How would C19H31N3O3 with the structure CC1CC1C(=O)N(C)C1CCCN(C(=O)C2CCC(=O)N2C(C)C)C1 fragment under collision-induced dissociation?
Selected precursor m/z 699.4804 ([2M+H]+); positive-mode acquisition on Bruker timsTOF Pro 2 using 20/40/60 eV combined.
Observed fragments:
# abundant (>30%)
268.2019 [C14H26N3O2+]; 350.2437 [C19H32N3O3+]
# less abundant (5-30%)
126.0919 [C7H12NO+]; 197.1652 [C11H21N2O+]
# low abundance (<5%)
83.0495 [C5H7O+]; 84.0440 [C4H6NO+]; 308.1978 [C16H26N3O3+]
CCS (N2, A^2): 289.6
